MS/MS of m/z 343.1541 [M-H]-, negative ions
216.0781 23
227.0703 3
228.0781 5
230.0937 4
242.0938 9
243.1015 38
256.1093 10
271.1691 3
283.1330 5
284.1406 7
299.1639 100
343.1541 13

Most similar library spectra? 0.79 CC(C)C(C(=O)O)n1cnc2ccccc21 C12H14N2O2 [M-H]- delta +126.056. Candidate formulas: C10H26Cl2N8O (+2.1 ppm), C20H24O5 (-2.9 ppm), C13H29FN2O3S2 (+2.9 ppm), C11H26F2N6S2 (-4.3 ppm); 27 CHNOPSFCl formulas within 5 ppm. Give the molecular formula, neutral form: C20H24O5. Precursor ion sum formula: C20H23O5-. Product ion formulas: 299.1639 C19H23O3-, 256.1093 C16H16O3-, 243.1015 C15H15O3-, 242.0938 C15H14O3-, 216.0781 C13H12O3-. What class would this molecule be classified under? Terpene lactones. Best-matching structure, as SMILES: CC(C)c1cc2c(c(O)c1O)C13CCCC(C)(C)C1C(OC3=O)C2=O. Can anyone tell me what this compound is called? Galdosol. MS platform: Orbitrap ID-X. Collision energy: NCE 60%.
